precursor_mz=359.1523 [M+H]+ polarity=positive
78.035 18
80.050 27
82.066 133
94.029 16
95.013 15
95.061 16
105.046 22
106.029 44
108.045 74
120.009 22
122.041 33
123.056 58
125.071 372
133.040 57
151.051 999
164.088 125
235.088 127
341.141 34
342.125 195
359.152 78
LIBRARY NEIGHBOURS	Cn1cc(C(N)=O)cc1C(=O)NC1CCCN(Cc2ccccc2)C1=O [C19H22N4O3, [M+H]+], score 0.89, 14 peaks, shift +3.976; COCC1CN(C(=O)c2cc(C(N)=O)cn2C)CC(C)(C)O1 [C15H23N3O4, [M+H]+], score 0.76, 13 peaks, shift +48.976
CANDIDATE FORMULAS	C18H19FN4O3 (+2.5 ppm), C11H27N4O5PS (+2.9 ppm), C16H16F2N8 (-4.4 ppm), C26H18N2 (-5.5 ppm), C11H24F2N6OS2 (+8.1 ppm); 74 CHNOPSFCl formulas within 10 ppm
FORMULA	C18H19FN4O3
FRAGMENTS	342.125 C18H17FN3O3+, 235.088 C12H12FN2O2+, 164.088 C10H11FN+, 125.071 C6H9N2O+, 82.066 C5H8N+
SMILES	Cn1cc(C(N)=O)cc1C(=O)NC1CCCN(c2ccccc2F)C1=O
INSTRUMENT	Bruker timsTOF Pro 2
COLLISION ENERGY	20/40/60 eV combined
CCS	188.3
